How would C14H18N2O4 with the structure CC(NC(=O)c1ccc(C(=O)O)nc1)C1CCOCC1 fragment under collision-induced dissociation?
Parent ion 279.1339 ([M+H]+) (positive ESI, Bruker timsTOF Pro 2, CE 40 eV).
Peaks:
S (> 30 %):
95.0864 [C7H11+], 113.0967 [C7H13O+]
M (5–30 %):
67.0549 [C5H7+], 69.0702 [C5H9+], 71.0492 [C4H7O+], 83.0863 [C6H11+], 121.0399 [C6H5N2O+], 156.1026 [C8H14NO2+]
W (≤ 5 %):
78.0331 [C5H4N+], 123.0562 [C6H7N2O+], 233.1266
Ion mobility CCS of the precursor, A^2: 170.1
